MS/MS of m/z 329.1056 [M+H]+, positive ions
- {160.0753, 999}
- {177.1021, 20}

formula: C18H17ClN2O2
smiles: O=C(Cc1ccc(Cl)cc1)NC1CC(=O)N(c2ccccc2)C1
instrument: Orbitrap ID-X
collision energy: NCE 30%
